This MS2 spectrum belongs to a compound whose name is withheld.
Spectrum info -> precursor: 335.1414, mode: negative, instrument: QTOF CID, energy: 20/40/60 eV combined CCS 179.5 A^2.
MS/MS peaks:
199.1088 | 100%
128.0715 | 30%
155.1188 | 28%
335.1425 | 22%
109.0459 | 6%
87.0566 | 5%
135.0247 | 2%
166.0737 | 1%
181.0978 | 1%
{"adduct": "[M-H]-", "formula": "C17H21FN2O4", "smiles": "CN(CC(=O)N1CCCC(C(=O)O)C1)C(=O)Cc1ccccc1F", "name": "1-{2-[2-(2-fluorophenyl)-N-methylacetamido]acetyl}piperidine-3-carboxylic acid"}
